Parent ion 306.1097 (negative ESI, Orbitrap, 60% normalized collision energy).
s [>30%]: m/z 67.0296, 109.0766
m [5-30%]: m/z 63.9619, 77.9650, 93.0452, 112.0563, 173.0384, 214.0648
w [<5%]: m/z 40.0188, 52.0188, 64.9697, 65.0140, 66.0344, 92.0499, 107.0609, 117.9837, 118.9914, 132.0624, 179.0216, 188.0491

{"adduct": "[M-H]-", "formula": "C12H19F2N3O2S", "smiles": "CC(C)n1cc(S(=O)(=O)NC2CCC(F)(F)CC2)cn1"}
